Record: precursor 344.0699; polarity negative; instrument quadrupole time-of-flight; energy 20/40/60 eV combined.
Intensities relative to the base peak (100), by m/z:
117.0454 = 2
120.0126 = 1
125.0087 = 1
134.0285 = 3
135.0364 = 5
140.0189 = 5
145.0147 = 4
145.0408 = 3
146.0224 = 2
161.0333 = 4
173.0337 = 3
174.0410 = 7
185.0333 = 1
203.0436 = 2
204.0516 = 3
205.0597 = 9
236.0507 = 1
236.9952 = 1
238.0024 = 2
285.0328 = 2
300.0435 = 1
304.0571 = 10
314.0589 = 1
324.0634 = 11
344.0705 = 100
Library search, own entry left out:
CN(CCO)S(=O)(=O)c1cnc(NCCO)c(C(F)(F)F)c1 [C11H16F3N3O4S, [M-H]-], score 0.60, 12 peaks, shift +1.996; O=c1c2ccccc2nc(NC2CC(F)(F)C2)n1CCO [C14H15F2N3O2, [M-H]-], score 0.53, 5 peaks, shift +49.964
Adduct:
[M-H]-
If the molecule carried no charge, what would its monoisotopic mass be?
345.0770
What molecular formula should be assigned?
C11H15F4N3O3S
Molecular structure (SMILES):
C(O)CNc1ncc(S(=O)(=O)NCCCF)cc1C(F)(F)F
Which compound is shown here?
N-(3-fluoropropyl)-6-[(2-hydroxyethyl)amino]-5-(trifluoromethyl)pyridine-3-sulfonamide
